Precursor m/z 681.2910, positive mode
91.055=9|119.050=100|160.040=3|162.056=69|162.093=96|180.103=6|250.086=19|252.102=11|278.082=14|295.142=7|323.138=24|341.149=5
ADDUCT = [2M+H]+
FORMULA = C19H20N2O4
FRAGMENTS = 323.138 C19H19N2O3+, 278.082 C17H12NO3+, 252.102 C16H14NO2+, 250.086 C16H12NO2+, 162.093 C10H12NO+, 162.056 C9H8NO2+, 119.050 C8H7O+, 91.055 C7H7+
RDBE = 11
SMILES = CN(C)C(=O)c1cccc(COC(=O)c2cc3c([nH]c2=O)CCC3)c1
INSTRUMENT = Bruker timsTOF Pro 2
COLLISION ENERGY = 60 eV
CCS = 258.9
